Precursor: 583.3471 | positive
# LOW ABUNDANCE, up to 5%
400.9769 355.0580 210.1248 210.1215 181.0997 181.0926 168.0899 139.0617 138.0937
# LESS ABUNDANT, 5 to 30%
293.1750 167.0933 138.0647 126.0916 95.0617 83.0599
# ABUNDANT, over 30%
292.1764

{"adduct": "[2M+H]+", "neutral_mass": "291.1695", "formula": "C14H21N5O2", "smiles": "CCc1noc(CC)c1CNC(=O)NCc1cnn(C)c1", "instrument": "Bruker timsTOF Pro 2", "collision_energy": "40 eV"}
